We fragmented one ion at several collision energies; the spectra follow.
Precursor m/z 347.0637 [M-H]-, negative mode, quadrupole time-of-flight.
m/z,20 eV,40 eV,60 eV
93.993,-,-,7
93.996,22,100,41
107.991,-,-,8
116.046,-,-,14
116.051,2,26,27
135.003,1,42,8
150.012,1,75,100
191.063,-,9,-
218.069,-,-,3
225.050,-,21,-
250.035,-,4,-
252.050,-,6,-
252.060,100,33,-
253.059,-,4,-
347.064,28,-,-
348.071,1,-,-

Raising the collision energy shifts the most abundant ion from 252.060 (C14H10N3S-) to 150.012 (C6H4N3S-).
Q: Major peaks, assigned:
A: 252.060 C14H10N3S-; 225.050 C13H9N2S-; 150.012 C6H4N3S-; 135.003 C6H3N2S-; 116.051 C8H6N-; 93.996 CH4NO2S-
Q: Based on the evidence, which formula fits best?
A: C15H16N4O2S2
Q: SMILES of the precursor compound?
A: CNS(=O)(=O)Cc1ccccc1CNc1ncnc2ccsc12
